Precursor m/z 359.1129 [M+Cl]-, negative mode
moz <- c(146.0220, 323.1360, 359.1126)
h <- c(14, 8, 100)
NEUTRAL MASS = 324.1449
FORMULA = C17H19F3N2O
FRAGMENTS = 323.1360 C17H18F3N2O-, 146.0220 C6H3F3N-
SMILES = O=C(Nc1ccc(F)c(F)c1F)NC12CC3CC(CC(C3)C1)C2
INSTRUMENT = Orbitrap ID-X
COLLISION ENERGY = stepped or merged NCE 15/20/60
